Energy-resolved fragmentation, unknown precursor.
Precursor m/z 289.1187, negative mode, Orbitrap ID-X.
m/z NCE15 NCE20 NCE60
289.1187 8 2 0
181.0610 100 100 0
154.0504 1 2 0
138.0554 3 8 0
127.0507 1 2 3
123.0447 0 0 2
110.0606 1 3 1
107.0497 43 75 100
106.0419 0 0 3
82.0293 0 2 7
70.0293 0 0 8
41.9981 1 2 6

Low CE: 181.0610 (C8H9N2O3-) most intense. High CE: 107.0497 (C7H7O-) most intense.
ADDUCT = [M-H]-
FRAGMENTS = 181.0610 C8H9N2O3-; 107.0497 C7H7O-
FORMULA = C15H18N2O4
SMILES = Cc1ccc(OCCC(=O)NC2CCC(=O)NC2=O)cc1
